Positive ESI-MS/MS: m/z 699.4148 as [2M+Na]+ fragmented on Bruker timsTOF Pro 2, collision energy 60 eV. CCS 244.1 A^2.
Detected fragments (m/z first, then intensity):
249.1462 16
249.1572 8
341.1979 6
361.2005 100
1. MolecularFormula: C17H27FN4O2
2. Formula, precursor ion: C34H54F2N8NaO4+
3. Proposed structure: CN(CC1CC(F)CN1Cc1cnn(C)c1)C(=O)C1(O)CCCC1
